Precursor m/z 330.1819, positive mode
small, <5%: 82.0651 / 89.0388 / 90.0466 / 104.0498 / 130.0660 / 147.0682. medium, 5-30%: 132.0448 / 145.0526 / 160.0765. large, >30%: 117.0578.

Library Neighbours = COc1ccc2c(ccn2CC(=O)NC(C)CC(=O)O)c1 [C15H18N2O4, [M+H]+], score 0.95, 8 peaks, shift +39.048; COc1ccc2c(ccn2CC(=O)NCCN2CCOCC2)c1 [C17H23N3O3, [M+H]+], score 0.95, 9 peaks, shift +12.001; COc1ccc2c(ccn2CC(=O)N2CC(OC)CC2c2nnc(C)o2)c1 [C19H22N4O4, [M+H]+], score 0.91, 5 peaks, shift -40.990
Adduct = [M+H]+
Formula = C18H23N3O3
Smiles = COc1ccc2c(ccn2CC(=O)N2CCC(CC(N)=O)CC2)c1
Name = 2-{1-[2-(5-methoxy-1H-indol-1-yl)acetyl]piperidin-4-yl}acetamide
Instrument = Bruker timsTOF Pro 2
Collision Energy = 60 eV
Ccs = 177.2
